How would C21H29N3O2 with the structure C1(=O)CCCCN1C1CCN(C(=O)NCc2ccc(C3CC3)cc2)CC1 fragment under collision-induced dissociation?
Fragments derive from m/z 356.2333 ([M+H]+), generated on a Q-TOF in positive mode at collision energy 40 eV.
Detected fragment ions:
BEGIN PEAKS
mass 84.081, height 6, label C5H10N+
mass 91.055, height 17, label C7H7+
mass 100.076, height 6, label C5H10NO+
mass 115.055, height 4, label C9H7+
mass 116.062, height 8, label C9H8+
mass 129.070, height 5, label C10H9+
mass 131.086, height 100, label C10H11+
mass 138.092, height 8, label C8H12NO+
mass 166.123, height 3, label C10H16NO+
mass 181.098, height 3, label C9H13N2O2+
mass 183.150, height 5, label C10H19N2O+
mass 209.129, height 13, label C11H17N2O2+
END PEAKS
Ion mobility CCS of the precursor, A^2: 191.4
